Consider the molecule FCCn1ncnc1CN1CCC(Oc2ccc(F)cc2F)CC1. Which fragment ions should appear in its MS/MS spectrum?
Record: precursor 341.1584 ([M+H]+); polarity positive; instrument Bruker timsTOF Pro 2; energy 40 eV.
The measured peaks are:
96.0813   87 = C6H10N+
97.0890   155 = C6H11N+
127.0359   35 = C7H5F2+
183.0624   30 = C10H9F2O+
226.1045   1000 = C12H14F2NO+
